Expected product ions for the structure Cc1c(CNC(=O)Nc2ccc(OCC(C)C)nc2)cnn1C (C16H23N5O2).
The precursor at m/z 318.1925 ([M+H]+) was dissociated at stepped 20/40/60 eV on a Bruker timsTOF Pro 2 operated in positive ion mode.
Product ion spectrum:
97.076	28
109.076	94
119.025	31
126.103	8
137.035	79
152.082	10
262.131	100
318.193	24
CCS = 185.9
